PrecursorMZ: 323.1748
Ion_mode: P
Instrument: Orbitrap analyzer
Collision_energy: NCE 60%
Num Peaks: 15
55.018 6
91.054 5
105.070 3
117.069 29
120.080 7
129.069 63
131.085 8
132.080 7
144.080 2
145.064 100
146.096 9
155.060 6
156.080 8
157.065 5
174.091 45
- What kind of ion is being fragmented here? [M+H]+
- What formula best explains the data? C20H22N2O2
- Name: N-(3,4-dimethylphenyl)-2-(2-oxo-4-phenyl-1-pyrrolidinyl)acetamide
- Structure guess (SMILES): Cc1ccc(NC(=O)CN2CC(c3ccccc3)CC2=O)cc1C
